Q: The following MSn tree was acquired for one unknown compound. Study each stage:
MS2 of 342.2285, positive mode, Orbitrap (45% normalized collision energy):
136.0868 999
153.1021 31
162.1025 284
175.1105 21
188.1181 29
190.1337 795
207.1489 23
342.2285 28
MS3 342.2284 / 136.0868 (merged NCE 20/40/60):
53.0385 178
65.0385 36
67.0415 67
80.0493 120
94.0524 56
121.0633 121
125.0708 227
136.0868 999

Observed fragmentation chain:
C19H28N5O+, minus C12H18N2O gives C7H10N3+
{"adduct": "[M+H]+", "formula": "C19H27N5O", "name": "2-(3-{[(6-tert-butylpyridazin-3-yl)oxy]methyl}pyrrolidin-1-yl)-5-ethylpyrimidine", "smiles": "CCc1cnc(N2CCC(COc3ccc(C(C)(C)C)nn3)C2)nc1"}
